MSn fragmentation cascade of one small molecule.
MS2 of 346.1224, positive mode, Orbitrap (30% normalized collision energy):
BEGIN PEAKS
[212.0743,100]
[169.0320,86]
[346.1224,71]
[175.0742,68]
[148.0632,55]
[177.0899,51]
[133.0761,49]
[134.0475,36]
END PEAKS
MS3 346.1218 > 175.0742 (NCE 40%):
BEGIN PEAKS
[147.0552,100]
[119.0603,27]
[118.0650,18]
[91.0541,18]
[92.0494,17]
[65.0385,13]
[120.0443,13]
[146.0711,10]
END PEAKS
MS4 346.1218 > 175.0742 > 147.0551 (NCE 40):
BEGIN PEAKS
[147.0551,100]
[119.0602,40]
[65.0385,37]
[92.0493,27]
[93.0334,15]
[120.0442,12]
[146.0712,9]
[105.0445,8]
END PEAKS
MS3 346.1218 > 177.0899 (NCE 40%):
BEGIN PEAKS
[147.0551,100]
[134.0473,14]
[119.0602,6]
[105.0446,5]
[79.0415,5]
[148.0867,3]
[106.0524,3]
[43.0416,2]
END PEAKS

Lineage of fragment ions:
C17H20N3O3S+ -(C8H11O2S)-> C9H9N3O+ -(CH2N)-> C8H7N2O+
{"adduct": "[M+H]+", "formula": "C17H19N3O3S", "smiles": "n1(CCNS(=O)(=O)c2ccc(C)c(C)c2)cc(-c2ccco2)cn1"}
